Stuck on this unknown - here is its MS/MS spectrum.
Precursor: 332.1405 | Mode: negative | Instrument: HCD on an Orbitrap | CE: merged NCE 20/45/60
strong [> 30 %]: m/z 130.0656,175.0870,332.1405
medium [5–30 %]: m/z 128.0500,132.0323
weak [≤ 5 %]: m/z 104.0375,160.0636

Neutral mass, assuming [M-H]-: 332.1405 + 1.0073 = 333.1478 Da.
Formula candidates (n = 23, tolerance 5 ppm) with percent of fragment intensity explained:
C20H19N3O2 +0.1 ppm, 100%
C10H17F2N9O2 +1.3 ppm, 100%
C17H20FN3O3 -3.3 ppm, 100%
C15H19F4N3O +4.1 ppm, 100%
Equal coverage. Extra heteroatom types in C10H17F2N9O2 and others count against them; C20H19N3O2 stands (+0.1 ppm, RDBE 13).
MS2 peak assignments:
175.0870 C10H11N2O-, loss of C10H7NO
160.0636 C9H8N2O-, loss of C11H10NO
132.0323 C7H4N2O-, loss of C13H14NO
130.0656 C9H8N-, loss of C11H10N2O2
128.0500 C9H6N-, loss of C11H12N2O2
104.0375 C6H4N2-, loss of C14H14NO2
Everything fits CC(C)c1nc2cc(NC(=O)Cc3c[nH]c4ccccc34)ccc2o1, a C20H19N3O2 molecule.
